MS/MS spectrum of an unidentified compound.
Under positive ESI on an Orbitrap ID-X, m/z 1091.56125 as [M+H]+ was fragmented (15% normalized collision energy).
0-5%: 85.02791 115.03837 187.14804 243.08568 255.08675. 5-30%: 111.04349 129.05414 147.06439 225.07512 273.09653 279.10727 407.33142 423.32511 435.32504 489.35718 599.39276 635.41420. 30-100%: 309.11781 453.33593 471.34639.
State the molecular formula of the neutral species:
C53H86O23
Annotated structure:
CC1OC(OC2C(OC(=O)C34CCC(C)(C)CC3C3=CCC5C6(C)CC(O)C(OC7OC(CO)C(O)C(O)C7O)C(C)(CO)C6CCC5(C)C3(C)CC4)OC(CO)C(O)C2O)C(O)C(O)C1OC1OCC(O)C(O)C1O
